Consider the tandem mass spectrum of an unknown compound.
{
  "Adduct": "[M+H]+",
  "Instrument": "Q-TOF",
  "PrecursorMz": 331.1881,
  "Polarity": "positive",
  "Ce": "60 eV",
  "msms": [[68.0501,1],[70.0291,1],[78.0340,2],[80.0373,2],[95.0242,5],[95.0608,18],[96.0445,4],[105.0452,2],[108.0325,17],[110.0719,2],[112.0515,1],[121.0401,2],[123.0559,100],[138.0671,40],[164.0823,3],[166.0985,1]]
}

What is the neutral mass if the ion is [M+H]+? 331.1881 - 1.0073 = 330.1808 Da.
Mass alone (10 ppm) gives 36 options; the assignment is C16H22N6O2, error +1.2 ppm, RDBE 9.
Product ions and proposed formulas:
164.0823 C8H10N3O+, loss of C8H13N3O
138.0671 C6H8N3O+, loss of C10H15N3O
123.0559 C6H7N2O+, loss of C10H16N4O
96.0445 C5H6NO+, loss of C11H17N5O
95.0608 C5H7N2+, loss of C11H16N4O2
95.0242 C4H3N2O+, loss of C12H20N4O
Putative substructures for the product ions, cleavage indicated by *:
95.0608 *c1cn[nH]c1CC
Everything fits 4-ethoxy-2-[4-(5-ethyl-1H-pyrazole-4-carbonyl)piperazin-1-yl]pyrimidine, C16H22N6O2, SMILES CCOc1ccnc(N2CCN(C(=O)c3cn[nH]c3CC)CC2)n1.
Isomers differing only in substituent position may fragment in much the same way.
